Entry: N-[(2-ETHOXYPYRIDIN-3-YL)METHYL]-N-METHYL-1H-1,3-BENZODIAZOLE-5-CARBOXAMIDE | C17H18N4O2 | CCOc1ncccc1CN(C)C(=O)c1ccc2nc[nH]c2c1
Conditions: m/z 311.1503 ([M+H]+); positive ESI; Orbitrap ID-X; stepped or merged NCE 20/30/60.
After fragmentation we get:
strong (>30%): 176.082 145.040 108.044 136.076 311.151
medium (5-30%): 80.049 119.060 145.051
